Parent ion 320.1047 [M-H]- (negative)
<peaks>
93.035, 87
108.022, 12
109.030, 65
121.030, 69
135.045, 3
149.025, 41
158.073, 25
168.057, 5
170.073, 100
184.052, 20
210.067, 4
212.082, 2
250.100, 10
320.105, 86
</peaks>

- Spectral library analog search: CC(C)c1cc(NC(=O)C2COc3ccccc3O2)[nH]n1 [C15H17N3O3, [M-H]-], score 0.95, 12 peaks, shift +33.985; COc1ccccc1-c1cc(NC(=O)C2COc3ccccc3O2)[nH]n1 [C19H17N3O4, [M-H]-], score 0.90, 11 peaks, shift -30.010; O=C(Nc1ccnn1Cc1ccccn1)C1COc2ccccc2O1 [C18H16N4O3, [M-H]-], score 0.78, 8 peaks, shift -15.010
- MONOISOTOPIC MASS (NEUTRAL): 321.1113
- Formulas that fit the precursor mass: C15H16FN3O4 (-1.6 ppm), C18H15N3O3 (+2.0 ppm), C10H19N5O5S (+4.0 ppm), C8H21F2N5O2S2 (+4.7 ppm), C16H14F3N3O (+9.6 ppm); 51 CHNOPSFCl formulas within 10 ppm
- What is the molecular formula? C18H15N3O3
- In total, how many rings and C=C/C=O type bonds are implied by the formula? 13
- Proposed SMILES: C1Oc2ccccc2OC1C(=O)Nc1cc(-c2ccccc2)n[nH]1
- Name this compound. N-(3-phenyl-1H-pyrazol-5-yl)-2,3-dihydro-1,4-benzodioxine-2-carboxamide
- Instrument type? Bruker timsTOF Pro 2
- Energy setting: stepped 20/40/60 eV
- Collision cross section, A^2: 181.1
